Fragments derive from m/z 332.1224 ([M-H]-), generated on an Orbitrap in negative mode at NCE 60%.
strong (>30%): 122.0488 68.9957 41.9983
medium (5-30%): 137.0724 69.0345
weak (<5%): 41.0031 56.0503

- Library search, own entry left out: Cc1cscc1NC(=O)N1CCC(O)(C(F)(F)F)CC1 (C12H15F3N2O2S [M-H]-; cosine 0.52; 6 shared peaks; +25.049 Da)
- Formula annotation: C14H18F3N3O3
- Main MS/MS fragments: 137.0724 C7H9N2O-, 122.0488 C6H6N2O-, 69.0345 C4H5O-, 68.9957 CF3-, 41.9983 CNO-
- Fingerprint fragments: 41.9983 = cyanate
- Write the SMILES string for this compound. COc1ncc(C)cc1NC(=O)N1CCC(O)(C(F)(F)F)CC1
